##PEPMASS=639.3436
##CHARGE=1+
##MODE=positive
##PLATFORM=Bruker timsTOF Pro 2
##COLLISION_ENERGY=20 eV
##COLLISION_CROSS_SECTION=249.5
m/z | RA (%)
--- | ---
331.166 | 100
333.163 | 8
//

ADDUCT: [2M+Na]+
FORMULA: C13H28N2O4S
FRAGMENTS: 331.166 C13H28N2NaO4S+
